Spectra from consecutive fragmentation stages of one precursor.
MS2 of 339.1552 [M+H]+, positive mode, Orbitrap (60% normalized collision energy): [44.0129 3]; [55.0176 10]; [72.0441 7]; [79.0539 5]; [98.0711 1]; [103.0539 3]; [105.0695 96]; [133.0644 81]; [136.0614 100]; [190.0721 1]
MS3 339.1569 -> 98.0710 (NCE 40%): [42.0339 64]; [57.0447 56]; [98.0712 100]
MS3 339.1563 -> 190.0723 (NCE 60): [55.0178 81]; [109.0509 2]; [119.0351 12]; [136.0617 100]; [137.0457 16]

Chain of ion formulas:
C17H19N6O2+ -(C9H11NO)-> C8H8N5O+
1. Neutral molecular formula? C17H18N6O2
2. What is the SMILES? N(C(=O)CCn1cnc2c(N)ncnc21)C1COc2ccccc2C1
